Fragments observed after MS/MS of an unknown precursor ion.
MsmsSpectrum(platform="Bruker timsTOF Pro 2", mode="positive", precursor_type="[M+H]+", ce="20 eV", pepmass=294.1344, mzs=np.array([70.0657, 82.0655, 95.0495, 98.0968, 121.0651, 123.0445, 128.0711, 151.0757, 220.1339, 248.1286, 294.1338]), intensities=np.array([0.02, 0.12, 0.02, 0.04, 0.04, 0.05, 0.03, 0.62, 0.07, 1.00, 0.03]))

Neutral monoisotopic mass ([M+H]+): 294.1344 - 1.0073 = 293.1271 Da
10 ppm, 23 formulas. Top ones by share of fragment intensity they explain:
C15H19NO5 +2.7 ppm, 100%
C13H21F2NO2S +3.5 ppm, 96%
C9H20N5O4P +6.3 ppm, 100%
C10H17F2N5O3 -9.6 ppm, 100%
Rather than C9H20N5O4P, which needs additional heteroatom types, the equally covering C15H19NO5 is selected (+2.7 ppm, RDBE 7).
With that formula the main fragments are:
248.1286 C14H18NO3+, loss of formic acid (or H2O + CO) (CH2O2)
220.1339 C13H18NO2+, loss of C2H2O3
151.0757 C9H11O2+, loss of C6H9NO3
123.0445 C7H7O2+, loss of C8H13NO3
82.0655 C5H8N+, loss of C10H12O5
Solution: 1-[2-(2-ethoxyphenoxy)acetamido]cyclobutane-1-carboxylic acid (C15H19NO5), SMILES CCOc1ccccc1OCC(=O)NC1(C(=O)O)CCC1.
